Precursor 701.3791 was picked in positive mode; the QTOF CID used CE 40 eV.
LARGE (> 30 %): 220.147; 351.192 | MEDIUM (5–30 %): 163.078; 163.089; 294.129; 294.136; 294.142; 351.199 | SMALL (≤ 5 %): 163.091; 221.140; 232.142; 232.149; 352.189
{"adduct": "[2M+H]+", "formula": "C19H22N6O", "smiles": "Cn1ccnc1C1C(CNc2cccnc2C#N)CCC(=O)N1C1CC1"}
